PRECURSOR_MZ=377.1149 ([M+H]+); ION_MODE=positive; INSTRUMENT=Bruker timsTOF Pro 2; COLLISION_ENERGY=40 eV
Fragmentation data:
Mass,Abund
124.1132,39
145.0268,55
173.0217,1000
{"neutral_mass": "376.1068", "formula": "C16H19F3N2O3S", "groups": "amide; sulfonamide; benzene ring; aryl fluoride", "smiles": "O=C(c1cccc(C(F)F)c1F)N1CC(S(=O)(=O)NC2CCCC2)C1", "name": "N-cyclopentyl-1-[3-(difluoromethyl)-2-fluorobenzoyl]azetidine-3-sulfonamide"}
